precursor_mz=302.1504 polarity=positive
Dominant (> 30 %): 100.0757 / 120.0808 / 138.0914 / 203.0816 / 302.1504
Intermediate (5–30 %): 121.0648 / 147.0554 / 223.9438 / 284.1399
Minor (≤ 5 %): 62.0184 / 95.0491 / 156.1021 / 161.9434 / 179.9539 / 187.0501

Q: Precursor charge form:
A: [M+H]+
Q: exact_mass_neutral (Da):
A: 301.1426
Q: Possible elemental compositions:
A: C16H19N3O3 (+1.6 ppm), C14H21F2N3S (+2.3 ppm), C8H23N5O5S (+3.8 ppm), C14H24NO4P (-3.9 ppm); 15 CHNOPSFCl formulas within 5 ppm
Q: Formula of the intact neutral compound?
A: C16H19N3O3
Q: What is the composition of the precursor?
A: C16H20N3O3+
Q: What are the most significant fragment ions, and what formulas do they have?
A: 203.0816 C11H11N2O2+, 138.0914 C8H12NO+, 121.0648 C8H9O+, 120.0808 C8H10N+, 100.0757 C5H10NO+
Q: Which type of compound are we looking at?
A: Diazanaphthalenes
Q: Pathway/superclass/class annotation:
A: Alkaloids; Anthranilic acid alkaloids
Q: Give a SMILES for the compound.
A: O=C(CC1NCCCC1O)Cn1cnc2ccccc2c1=O
Q: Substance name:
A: Febrifugine
Q: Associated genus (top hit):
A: Hydrangea
Q: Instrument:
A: Orbitrap ID-X
Q: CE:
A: NCE 20
